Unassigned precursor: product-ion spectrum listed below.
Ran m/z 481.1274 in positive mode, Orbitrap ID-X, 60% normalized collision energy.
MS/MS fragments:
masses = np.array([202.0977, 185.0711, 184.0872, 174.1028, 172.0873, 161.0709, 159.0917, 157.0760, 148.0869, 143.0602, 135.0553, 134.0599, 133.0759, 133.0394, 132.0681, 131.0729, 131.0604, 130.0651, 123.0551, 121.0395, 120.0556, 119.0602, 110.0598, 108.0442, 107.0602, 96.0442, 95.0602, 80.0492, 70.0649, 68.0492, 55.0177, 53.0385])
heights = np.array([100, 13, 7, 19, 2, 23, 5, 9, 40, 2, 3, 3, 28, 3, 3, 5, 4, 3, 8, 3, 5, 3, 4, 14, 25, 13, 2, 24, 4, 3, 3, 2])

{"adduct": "[M+H]+", "formula": "C22H23ClF2N4O2S", "groups": "alcohol, tertiary amine, pyridine, piperidine, thiophene, pyrazole, aryl chloride", "smiles": "C(c1cn(-c2ncccc2CO)nc1C)N1CCC2(CC1)OCC(F)(F)c1cc(Cl)sc12"}
